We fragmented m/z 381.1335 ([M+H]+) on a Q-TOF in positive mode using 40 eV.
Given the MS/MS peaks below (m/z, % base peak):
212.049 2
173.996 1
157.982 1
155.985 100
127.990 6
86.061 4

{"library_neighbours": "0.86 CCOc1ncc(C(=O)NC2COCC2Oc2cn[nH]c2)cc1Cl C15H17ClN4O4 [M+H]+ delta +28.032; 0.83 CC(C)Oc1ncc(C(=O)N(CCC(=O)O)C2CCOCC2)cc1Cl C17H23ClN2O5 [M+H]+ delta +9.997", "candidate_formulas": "C11H24F3N4O3PS (+0.9 ppm), C15H20N6O4S (-1.2 ppm), C17H21ClN4O4 (+2.9 ppm), C17H18F2N4O4 (-8.9 ppm); 135 CHNOPSFCl formulas within 10 ppm", "formula": "C17H21ClN4O4", "smiles": "Cc1nnc(C2CC(O)CN2C(=O)c2cnc(OCC(C)C)c(Cl)c2)o1"}
